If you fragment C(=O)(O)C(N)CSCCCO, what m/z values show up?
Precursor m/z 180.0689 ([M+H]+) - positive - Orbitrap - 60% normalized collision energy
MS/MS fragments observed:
41.0385/9
44.9793/55
55.0177/6
58.9949/50
59.0490/10
62.9898/100
73.0105/32
91.0211/70
